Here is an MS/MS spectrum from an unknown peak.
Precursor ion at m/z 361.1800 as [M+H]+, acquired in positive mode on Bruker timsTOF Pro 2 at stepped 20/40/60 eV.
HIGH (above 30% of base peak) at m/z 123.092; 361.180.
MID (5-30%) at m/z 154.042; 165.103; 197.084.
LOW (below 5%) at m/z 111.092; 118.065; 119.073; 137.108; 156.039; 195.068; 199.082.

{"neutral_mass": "360.1717", "formula": "C19H25ClN4O", "rdbe": "9", "smiles": "Cc1nn(C)c(C)c1CCC(=O)N1CCN(c2ccccc2Cl)CC1"}
